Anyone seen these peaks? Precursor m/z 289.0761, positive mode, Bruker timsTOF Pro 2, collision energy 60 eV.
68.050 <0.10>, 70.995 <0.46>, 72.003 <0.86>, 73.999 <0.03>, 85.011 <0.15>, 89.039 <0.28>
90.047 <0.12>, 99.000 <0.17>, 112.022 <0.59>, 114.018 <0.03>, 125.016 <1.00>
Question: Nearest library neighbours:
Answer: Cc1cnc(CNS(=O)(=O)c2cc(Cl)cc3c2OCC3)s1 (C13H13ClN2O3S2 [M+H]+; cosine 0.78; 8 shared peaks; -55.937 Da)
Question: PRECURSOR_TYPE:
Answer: [M+H]+
Question: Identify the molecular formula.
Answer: C13H12N4O2S
Question: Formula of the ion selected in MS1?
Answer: C13H13N4O2S+
Question: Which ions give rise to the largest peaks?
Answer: 112.022 C5H6NS+
Question: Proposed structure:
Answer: N#Cc1cn(C2CC2)c(=O)n(Cc2nc(C)cs2)c1=O
